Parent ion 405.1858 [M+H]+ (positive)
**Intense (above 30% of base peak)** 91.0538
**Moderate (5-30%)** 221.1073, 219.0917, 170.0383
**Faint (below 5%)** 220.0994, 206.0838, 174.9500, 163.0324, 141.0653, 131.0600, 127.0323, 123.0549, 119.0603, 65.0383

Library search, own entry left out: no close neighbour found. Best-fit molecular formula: C22H24N6S. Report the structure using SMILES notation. c1ccc(Cn2c(CSc3nnnn3C3CCCCC3)nc3ccccc32)cc1. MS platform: Orbitrap ID-X. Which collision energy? NCE 60.
